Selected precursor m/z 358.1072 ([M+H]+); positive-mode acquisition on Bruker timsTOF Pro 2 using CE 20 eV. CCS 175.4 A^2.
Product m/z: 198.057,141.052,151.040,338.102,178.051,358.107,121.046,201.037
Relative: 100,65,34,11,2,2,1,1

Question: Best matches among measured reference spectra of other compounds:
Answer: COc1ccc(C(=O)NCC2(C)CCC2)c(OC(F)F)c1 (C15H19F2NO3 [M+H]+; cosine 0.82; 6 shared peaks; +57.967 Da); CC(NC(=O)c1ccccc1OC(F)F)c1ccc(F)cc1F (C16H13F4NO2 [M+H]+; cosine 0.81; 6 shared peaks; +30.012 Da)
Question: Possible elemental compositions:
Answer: C9H14F3N7O5 (-2.6 ppm), C17H15F4NO3 (+3.1 ppm), C12H16ClF4N5O (+5.5 ppm), C10H19N3O11 (-5.7 ppm), C12H21F6NS2 (-5.7 ppm); 101 CHNOPSFCl formulas within 10 ppm
Question: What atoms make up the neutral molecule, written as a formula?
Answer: C17H15F4NO3
Question: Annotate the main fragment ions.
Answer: 338.102 C17H15F3NO3+; 198.057 C9H9FNO3+; 151.040 C8H7O3+
Question: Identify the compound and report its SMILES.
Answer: COc1cccc(C(=O)NC(C)c2ccc(F)cc2F)c1OC(F)F
